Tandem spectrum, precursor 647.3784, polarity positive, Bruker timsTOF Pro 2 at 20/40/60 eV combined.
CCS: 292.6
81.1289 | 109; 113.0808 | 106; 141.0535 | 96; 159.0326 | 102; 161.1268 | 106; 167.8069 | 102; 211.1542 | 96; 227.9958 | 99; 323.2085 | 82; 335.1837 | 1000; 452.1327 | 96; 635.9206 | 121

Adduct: [2M+Na]+
Formula: C18H24N4O
Smiles: Cc1nn(-c2ccccc2)cc1NC(=O)N1CCCCC(C)C1
